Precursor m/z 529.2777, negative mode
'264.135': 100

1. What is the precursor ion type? [2M-H]-
2. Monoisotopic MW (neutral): 265.1426
3. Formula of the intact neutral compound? C13H19N3O3
4. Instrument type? Bruker timsTOF Pro 2
5. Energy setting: 20 eV
6. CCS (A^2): 225.9
